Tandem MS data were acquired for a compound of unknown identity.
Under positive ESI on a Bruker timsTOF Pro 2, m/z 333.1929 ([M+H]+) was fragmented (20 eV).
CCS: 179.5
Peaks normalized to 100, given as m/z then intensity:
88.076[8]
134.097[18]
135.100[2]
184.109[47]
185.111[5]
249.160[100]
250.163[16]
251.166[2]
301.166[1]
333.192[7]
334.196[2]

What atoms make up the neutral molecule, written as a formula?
C17H24N4O3
2D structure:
O(C)CCN(CC(=O)Nc1cccc(C)c1C)Cc1nc(C)no1
What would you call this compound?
N-(2,3-dimethylphenyl)-2-[(2-methoxyethyl)[(3-methyl-1,2,4-oxadiazol-5-yl)methyl]amino]acetamide
